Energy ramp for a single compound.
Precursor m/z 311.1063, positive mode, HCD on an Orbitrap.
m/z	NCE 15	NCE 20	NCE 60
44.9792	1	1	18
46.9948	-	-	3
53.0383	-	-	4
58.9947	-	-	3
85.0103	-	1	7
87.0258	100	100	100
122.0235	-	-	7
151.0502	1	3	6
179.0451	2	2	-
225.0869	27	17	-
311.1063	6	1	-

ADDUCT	[M+H]+
FORMULA	C14H18N2O4S
SMILES	C(=O)(CNC(=O)c1ccnc(OC2CCSC2)c1)OCC
